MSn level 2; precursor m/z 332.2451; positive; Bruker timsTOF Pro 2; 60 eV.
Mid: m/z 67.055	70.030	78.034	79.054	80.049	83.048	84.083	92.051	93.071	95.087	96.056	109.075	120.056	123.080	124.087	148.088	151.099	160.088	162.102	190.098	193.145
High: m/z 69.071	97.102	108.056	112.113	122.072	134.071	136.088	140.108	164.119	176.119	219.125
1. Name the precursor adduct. [M+H]+
2. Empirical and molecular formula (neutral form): C18H29N5O
3. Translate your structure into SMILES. CC1CCCC(C)N1C(=O)N1CCCC(c2nncn2C2CC2)C1
